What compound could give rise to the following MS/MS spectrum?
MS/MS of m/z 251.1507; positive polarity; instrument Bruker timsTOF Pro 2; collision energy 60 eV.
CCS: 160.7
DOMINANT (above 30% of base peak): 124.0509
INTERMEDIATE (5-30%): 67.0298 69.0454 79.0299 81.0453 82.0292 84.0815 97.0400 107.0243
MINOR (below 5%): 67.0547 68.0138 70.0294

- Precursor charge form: [M+H]+
- formula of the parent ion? C12H19N4O2+
- Identify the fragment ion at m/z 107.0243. C5H3N2O+
- Which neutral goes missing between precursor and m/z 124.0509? C7H13NO
- What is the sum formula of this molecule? C12H18N4O2
- Suggested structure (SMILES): Cn1ncc(C(=O)N2CCOC3CCCC32)c1N
